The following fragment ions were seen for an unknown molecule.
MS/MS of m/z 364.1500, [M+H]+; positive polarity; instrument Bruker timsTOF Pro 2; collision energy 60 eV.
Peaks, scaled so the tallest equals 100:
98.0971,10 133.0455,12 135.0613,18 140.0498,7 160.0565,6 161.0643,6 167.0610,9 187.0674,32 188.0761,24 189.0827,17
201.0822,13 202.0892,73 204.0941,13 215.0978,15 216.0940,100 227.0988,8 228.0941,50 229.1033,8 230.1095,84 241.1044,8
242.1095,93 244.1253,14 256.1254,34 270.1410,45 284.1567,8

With [M+H]+ as the ion type, we get M = 364.1500 - 1.0073 = 363.1427.
Filtering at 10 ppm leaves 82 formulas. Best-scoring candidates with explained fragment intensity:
C16H16F3N7 +2.2 ppm, 99%
C10H21N9O4S -2.7 ppm, 99%
C18H22FN3O2S +2.9 ppm, 100%
No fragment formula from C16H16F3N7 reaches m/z 284.1567, yet C18H22FN3O2S explains it as C17H19FN3+.
In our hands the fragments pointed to C18H22FN3O2S: +2.9 ppm, RDBE 9.
Explained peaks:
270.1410 C16H17FN3+, loss of C2H6O2S
256.1254 C15H15FN3+, loss of C3H8O2S
242.1095 C14H13FN3+, loss of C4H10O2S
230.1095 C13H13FN3+, loss of C5H10O2S
228.0941 C13H11FN3+, loss of C5H12O2S
216.0940 C12H11FN3+, loss of C6H12O2S
187.0674 C11H8FN2+, loss of C7H15NO2S
Rough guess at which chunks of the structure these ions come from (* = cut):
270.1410 *C1CCCN(c2ncc(C)c(-c3ccccc3F)n2)C1
187.0674 *c1ncc(C)c(-c2ccccc2F)n1
Assigned: 4-(2-fluorophenyl)-2-[3-(methanesulfonylmethyl)piperidin-1-yl]-5-methylpyrimidine / C18H22FN3O2S / Cc1cnc(N2CCCC(CS(C)(=O)=O)C2)nc1-c1ccccc1F
